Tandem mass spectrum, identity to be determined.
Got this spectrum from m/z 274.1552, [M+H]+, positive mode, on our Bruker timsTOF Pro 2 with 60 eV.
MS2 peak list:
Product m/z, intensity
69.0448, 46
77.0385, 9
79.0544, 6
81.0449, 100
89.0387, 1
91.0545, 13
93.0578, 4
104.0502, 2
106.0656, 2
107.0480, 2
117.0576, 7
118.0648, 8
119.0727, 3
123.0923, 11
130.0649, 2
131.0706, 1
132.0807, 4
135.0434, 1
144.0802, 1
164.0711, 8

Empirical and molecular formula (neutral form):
C15H19N3O2
Annotated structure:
Cc1cc(NC(C)CCn2cccn2)cc(C(=O)O)c1
